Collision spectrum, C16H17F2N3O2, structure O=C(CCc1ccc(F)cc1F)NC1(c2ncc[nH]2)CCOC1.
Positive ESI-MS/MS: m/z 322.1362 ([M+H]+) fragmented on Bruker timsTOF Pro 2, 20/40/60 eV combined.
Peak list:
msms <- data.frame(mz = c(137.072, 322.137, 109.077, 127.036, 154.099, 141.052, 108.069, 107.061),
  intensity = c(100, 83, 38, 18, 17, 11, 7, 7),
  annotation = c(NA, "C16H18F2N3O2+", NA, "C7H5F2+", NA, "C8H7F2+", NA, NA))
